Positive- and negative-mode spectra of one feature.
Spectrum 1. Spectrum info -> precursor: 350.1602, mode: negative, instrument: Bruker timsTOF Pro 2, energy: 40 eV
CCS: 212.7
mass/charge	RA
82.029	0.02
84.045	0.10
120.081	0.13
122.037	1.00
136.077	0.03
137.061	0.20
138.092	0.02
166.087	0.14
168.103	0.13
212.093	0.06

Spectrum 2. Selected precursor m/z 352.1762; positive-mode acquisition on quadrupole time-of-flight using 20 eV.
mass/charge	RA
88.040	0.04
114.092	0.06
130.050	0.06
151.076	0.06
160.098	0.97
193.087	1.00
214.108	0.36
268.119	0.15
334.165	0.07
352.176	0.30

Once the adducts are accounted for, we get 351.1675 from 350.1602 as [M-H]-, 351.1689 from 352.1762 as [M+H]+.
Chemical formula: C18H25NO6
Which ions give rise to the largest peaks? from the [M-H]- precursor, 168.103 C9H14NO2-, 166.087 C9H12NO2-, 137.061 C8H9O2-, 122.037 C7H6O2-, 120.081 C8H10N-
Output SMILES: COc1cc(C)ccc1OCCC(=O)N(CC(=O)O)C1CCOCC1
